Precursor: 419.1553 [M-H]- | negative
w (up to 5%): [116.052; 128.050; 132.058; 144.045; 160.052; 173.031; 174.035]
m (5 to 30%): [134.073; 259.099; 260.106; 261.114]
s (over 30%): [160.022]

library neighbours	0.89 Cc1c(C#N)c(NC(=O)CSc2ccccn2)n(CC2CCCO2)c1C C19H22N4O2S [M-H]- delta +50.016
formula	C23H24N4O2S
fragments	160.022 C9H6NS-, 134.073 C7H8N3-
groups	amide; nitrile; thioether; benzene ring; pyridine
smiles	Cc1c(C#N)c(NC(=O)CSc2ccc3ccccc3n2)n(CC2CCCO2)c1C
instrument	Bruker timsTOF Pro 2
collision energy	60 eV
ccs	204.1
